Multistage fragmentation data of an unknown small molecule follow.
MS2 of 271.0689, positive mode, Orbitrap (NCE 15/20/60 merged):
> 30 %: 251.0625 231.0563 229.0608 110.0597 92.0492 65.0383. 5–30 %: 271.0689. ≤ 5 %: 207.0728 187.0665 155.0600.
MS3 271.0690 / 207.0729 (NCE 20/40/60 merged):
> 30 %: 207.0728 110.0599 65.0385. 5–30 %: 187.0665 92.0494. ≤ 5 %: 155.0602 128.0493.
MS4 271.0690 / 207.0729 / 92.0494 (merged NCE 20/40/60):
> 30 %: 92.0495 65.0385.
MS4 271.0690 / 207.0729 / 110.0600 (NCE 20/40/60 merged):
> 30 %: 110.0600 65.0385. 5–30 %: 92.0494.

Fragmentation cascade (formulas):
C12H10F3N2O2+, minus CHFO2 gives C11H9F2N2+, minus C5H3F2N gives C6H6N+
adduct: [M+H]+
formula: C12H9F3N2O2
smiles: O=C(O)c1cn(Cc2ccccn2)cc1C(F)(F)F
